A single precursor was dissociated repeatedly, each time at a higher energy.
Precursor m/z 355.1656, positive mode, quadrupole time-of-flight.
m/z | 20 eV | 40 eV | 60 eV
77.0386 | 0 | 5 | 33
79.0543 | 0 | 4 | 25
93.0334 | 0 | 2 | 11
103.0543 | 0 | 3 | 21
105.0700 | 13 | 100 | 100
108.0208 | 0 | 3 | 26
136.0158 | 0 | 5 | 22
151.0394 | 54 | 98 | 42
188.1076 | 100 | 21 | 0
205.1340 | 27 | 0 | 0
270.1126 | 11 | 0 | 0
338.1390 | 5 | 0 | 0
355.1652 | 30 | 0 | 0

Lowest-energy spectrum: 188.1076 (C12H14NO+) on top. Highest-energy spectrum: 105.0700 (C8H9+) on top.
Adduct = [M+H]+
Formula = C20H22N2O4
Smiles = COc1cccc(C(=O)NCc2cccc(CN3CCCC3=O)c2)c1O
